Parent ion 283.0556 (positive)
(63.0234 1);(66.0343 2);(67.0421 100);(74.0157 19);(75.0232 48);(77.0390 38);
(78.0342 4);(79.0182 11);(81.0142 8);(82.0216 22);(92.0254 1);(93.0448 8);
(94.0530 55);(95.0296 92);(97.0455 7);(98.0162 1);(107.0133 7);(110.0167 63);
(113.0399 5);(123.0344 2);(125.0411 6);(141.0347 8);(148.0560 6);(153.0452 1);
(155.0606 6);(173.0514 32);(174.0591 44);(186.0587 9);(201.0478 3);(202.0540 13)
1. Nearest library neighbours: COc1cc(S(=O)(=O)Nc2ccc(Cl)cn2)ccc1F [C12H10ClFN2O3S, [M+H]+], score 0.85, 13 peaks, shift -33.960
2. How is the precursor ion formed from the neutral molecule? [M+H]+
3. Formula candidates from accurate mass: C7H14F3O6P (+1.1 ppm), C10H5F3N6O (+2.2 ppm), C12H11FN2O3S (+3.1 ppm), C8H11FN2O8 (-5.7 ppm), C9H15FN2O3S2 (-8.8 ppm); 54 CHNOPSFCl formulas within 10 ppm
4. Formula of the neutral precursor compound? C12H11FN2O3S
5. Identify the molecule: 4-fluoro-3-methoxy-N-(pyridin-2-yl)benzene-1-sulfonamide
6. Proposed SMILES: COc1cc(S(=O)(=O)Nc2ccccn2)ccc1F
7. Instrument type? Bruker timsTOF Pro 2
8. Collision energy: 60 eV
9. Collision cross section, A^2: 159.9
